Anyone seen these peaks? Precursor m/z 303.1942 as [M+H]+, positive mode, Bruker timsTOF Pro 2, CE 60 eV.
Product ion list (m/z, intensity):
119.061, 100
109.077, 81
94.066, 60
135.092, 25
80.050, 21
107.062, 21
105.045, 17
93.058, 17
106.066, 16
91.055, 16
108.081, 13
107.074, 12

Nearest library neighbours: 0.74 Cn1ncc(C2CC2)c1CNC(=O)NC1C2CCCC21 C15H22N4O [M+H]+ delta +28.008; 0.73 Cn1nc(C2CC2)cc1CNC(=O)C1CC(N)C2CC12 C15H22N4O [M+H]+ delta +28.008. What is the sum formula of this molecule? C15H22N6O. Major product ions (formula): 135.092 C8H11N2+, 119.061 C7H7N2+, 109.077 C6H9N2+, 107.062 C6H7N2+, 105.045 C6H5N2+, 94.066 C6H8N+, 93.058 C6H7N+, 80.050 C5H6N+. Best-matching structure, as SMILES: CC(O)CNc1cc(N2CCCc3c(cnn3C)C2)ncn1. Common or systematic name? 1-[(6-{1-methyl-1H,4H,5H,6H,7H,8H-pyrazolo[4,3-c]azepin-5-yl}pyrimidin-4-yl)amino]propan-2-ol.
